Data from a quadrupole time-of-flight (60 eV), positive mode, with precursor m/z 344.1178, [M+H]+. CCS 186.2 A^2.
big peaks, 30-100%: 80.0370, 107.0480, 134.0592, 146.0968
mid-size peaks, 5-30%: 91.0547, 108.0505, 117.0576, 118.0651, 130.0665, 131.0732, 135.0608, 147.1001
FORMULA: C16H17N5O2S
SMILES: CN1CCCc2ccc(S(=O)(=O)Nc3ccc4nncn4c3)cc21
